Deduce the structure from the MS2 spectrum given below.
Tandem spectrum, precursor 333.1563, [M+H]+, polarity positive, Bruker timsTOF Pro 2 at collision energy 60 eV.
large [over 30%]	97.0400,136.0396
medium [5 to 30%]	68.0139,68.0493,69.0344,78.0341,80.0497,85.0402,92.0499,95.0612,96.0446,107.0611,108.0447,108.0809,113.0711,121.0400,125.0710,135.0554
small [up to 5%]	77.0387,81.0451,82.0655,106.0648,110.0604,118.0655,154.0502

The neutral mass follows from [M+H]+ as 333.1563 - 1.0073 = 332.1490 Da.
Accurate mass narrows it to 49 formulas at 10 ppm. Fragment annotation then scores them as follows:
C16H20N4O4 +1.7 ppm, 100%
C13H21FN4O5 -1.7 ppm, 100%
C14H25N2O5P -3.3 ppm, 100%
Tied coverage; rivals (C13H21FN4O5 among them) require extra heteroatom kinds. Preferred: C16H20N4O4, +1.7 ppm, RDBE 9.
Product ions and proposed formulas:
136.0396 C7H6NO2+, loss of C9H15N3O2
113.0711 C5H9N2O+, loss of C11H12N2O3
107.0611 C6H7N2+, loss of C10H14N2O4
97.0400 C4H5N2O+, loss of C12H16N2O3
85.0402 C3H5N2O+, loss of C13H16N2O3
80.0497 C5H6N+, loss of C11H15N3O4
69.0344 C4H5O+, loss of C12H16N4O3
ID: N(C(=O)c1cc(C2CC2)on1)C1COCC1Oc1cnn(CC)c1  FORMULA: C16H20N4O4
